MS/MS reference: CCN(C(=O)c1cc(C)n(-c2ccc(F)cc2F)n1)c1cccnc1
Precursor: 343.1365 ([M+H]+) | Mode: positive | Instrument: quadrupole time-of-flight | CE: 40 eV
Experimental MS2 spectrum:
Abundant (above 30% of base peak) at m/z 220.0686 [C11H8F2N3+] 221.0526 [C11H7F2N2O+].
Less abundant (5-30%) at m/z 178.0344 [C9H4F2N2+].
Low abundance (below 5%) at m/z 152.0315 173.0514 [C10H6FN2+] 193.0581 [C10H7F2N2+] 248.0996 [C13H12F2N3+].
CCS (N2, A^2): 182.1
